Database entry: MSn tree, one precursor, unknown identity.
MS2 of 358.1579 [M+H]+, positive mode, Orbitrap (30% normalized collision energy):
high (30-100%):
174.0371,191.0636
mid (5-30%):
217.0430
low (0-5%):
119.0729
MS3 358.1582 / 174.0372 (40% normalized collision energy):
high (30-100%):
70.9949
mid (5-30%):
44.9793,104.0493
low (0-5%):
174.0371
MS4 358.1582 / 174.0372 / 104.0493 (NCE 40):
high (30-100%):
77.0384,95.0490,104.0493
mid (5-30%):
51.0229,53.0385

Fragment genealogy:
C19H24N3O2S+, minus C9H16N2O2 gives C10H8NS+, minus C3H2S gives C7H6N+
formula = C19H23N3O2S
smiles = O=C(NCc1csc(-c2ccccc2)n1)NC1CCCC2OCCC12
